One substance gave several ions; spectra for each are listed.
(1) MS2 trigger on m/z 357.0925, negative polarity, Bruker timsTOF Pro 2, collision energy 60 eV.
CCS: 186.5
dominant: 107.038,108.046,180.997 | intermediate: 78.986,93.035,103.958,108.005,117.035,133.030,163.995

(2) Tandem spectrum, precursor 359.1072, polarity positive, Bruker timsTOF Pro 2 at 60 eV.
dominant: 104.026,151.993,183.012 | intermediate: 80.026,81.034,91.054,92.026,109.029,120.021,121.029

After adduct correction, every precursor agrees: 358.0998 from 357.0925 as [M-H]-; 358.0999 from 359.1072 as [M+H]+.
formula: C18H18N2O4S
fragments: from the [M+H]+ precursor, 183.012 C8H7O3S+; 151.993 C7H4O2S+; 104.026 C7H4O+; 92.026 C6H4O+; 91.054 C7H7+
smiles: CS(=O)(=O)c1ccccc1C(=O)Nc1cccc(OCCCC#N)c1
name: N-[3-(3-cyanopropoxy)phenyl]-2-methanesulfonylbenzamide
